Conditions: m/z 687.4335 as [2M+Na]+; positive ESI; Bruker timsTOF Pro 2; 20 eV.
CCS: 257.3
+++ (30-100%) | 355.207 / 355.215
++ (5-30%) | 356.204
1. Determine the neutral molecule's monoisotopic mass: 332.2212
2. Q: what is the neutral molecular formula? C18H28N4O2
3. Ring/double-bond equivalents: 7
